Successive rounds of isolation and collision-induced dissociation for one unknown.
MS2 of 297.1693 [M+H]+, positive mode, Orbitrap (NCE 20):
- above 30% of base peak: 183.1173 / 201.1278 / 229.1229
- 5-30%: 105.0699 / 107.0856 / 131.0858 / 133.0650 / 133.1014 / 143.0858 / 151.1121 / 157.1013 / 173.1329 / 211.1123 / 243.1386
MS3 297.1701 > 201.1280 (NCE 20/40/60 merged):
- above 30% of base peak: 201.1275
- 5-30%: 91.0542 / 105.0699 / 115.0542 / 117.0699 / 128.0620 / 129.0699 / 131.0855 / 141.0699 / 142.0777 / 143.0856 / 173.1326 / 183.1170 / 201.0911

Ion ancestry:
C16H25O5+ -(C2H8O4)-> C14H17O+
FORMULA	C16H24O5
CLASS	Lipids and lipid-like molecules > Prenol lipids > Sesquiterpenoids
NAME	METHYL 2-[4-ETHENYL-2,6-DIHYDROXY-3-(3-HYDROXYPROP-1-EN-2-YL)-4-METHYLCYCLOHEXYL]PROP-2-ENOATE
SMILES	C=CC1(C)CC(O)C(C(=C)C(=O)OC)C(O)C1C(=C)CO
REPORTED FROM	Centaurea aspera
